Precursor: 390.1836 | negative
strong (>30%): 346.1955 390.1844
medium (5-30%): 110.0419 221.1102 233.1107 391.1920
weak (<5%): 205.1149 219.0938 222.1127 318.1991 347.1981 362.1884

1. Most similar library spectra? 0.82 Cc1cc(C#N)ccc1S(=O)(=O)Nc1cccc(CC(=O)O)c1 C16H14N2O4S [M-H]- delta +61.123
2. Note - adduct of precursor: [M-H]-
3. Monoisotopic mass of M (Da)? 391.1907
4. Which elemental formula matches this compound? C20H26FN3O4
5. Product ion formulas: 346.1955 C19H25FN3O2-, 233.1107 C13H14FN2O-, 221.1102 C12H14FN2O-, 205.1149 C12H14FN2-, 110.0419 C6H5FN-
6. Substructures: carboxylic acid, amide, lactam, tertiary amine, benzene ring, piperidine, aryl fluoride
7. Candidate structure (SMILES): O=C(O)CN1CCCCC(N2CCC(C(=O)Nc3ccc(F)cc3)CC2)C1=O
8. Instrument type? Bruker timsTOF Pro 2
9. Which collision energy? 20/40/60 eV combined
10. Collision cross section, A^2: 189.8
